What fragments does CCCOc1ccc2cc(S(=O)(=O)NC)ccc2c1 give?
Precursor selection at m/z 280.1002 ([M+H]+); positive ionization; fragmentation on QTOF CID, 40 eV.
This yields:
115.054 44
131.049 12
142.042 4
143.049 100
159.044 16
161.006 4
185.096 10
Collision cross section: 229.5
